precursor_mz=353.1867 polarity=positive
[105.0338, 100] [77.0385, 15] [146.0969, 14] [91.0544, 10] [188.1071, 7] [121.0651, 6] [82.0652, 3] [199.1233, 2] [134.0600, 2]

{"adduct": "[M+H]+", "candidate_formulas": "C21H24N2O3 (+2.1 ppm), C19H29O4P (-2.6 ppm), C26H24O (-9.3 ppm); 47 CHNOPSFCl formulas within 10 ppm", "formula": "C21H24N2O3", "fragments": "188.1071 C12H14NO+, 146.0969 C10H12N+, 105.0338 C7H5O+, 91.0544 C7H7+, 77.0385 C6H5+", "diagnostic_ions": "105.0338 = benzoyl; 91.0544 = benzyl/tropylium; 77.0385 = phenyl", "rdbe": "11", "smiles": "COC(C(=O)NC1CCN(C(=O)c2ccccc2)CC1)c1ccccc1", "name": "N-(1-benzoylpiperidin-4-yl)-2-methoxy-2-phenylacetamide", "instrument": "Bruker timsTOF Pro 2", "collision_energy": "40 eV", "ccs": "183.6"}
